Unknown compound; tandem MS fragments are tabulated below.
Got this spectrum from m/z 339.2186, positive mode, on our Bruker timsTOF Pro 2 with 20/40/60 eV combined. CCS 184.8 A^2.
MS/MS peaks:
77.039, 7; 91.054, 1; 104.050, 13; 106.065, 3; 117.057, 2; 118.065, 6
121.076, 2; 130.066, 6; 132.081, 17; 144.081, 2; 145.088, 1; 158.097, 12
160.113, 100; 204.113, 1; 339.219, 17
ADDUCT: [M+H]+
NEUTRAL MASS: 338.2107
PRECURSOR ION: C20H27N4O+
FRAGMENTS: 160.113 C11H14N+, 132.081 C9H10N+, 104.050 C7H6N+
DIAGNOSTIC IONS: 77.039 = phenyl
FORMULA: C20H26N4O
RDBE: 10
GROUPS: amide, aniline nitrogen, benzene ring, pyridine, piperidine
SMILES: CN(C)c1ccnc(C(=O)N(C)C2CCCN(c3ccccc3)C2)c1
